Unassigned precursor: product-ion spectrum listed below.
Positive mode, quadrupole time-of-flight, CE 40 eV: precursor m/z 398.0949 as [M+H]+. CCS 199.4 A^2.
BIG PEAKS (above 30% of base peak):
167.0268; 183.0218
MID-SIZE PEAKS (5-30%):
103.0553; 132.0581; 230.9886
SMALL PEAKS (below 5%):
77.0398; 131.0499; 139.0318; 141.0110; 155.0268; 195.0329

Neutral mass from [M+H]+: 398.0949 - 1.0073 = 397.0876 Da.
185 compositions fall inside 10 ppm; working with C17H20ClN3O4S (+3.3 ppm; RDBE 9).
Fragment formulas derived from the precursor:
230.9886 C9H8ClO3S+, loss of C8H13N3O
131.0499 C9H7O+, loss of C8H14ClN3O3S
103.0553 C8H7+, loss of C9H14ClN3O4S
Fragment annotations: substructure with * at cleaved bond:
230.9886 *S(=O)(=O)c1cc(Cl)c2c(c1)CC(C)O2
131.0499 *c1cc(*)c2c(c1)CC(C)O2
It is 7-chloro-N-[5-(cyclopentylmethyl)-1,3,4-oxadiazol-2-yl]-2-methyl-2,3-dihydro-1-benzofuran-5-sulfonamide, C17H20ClN3O4S; SMILES string CC1Cc2cc(S(=O)(=O)Nc3nnc(CC4CCCC4)o3)cc(Cl)c2O1.
